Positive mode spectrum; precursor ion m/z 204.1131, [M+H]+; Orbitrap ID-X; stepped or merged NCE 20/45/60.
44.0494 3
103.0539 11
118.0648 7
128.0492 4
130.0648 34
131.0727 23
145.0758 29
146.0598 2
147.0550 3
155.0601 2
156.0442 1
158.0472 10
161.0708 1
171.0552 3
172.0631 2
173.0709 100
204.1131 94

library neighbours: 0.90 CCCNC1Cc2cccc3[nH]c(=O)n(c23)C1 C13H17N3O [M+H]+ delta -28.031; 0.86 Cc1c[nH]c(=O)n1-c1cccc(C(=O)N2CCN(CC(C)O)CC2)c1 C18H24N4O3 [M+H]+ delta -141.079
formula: C11H13N3O
neutral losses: CH5N (methylamine) to 173.0709
smiles: CNC1Cc2cccc3[nH]c(=O)n(c23)C1
name: Sumanirole
